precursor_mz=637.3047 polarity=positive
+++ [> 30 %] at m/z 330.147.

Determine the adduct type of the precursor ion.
[2M+Na]+
Calc. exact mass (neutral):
307.1572
Formula:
C20H21NO2
What's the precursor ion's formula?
C40H42N2NaO4+
Which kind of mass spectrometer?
Bruker timsTOF Pro 2
Collision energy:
40 eV
CCS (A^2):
238.9
